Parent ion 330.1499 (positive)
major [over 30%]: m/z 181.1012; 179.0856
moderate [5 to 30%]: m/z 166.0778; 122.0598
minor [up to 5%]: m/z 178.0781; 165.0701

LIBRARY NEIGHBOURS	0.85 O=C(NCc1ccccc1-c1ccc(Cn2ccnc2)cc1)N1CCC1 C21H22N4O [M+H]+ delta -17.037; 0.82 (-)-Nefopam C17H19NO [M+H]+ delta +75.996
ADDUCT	[M+H]+
FORMULA	C22H19NO2
NAME	N-(4-methoxyphenyl)-9-methyl-9H-fluorene-9-carboxamide
SMILES	COc1ccc(NC(=O)C2(C)c3ccccc3-c3ccccc32)cc1
INSTRUMENT	Orbitrap ID-X
COLLISION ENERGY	45% (normalized)
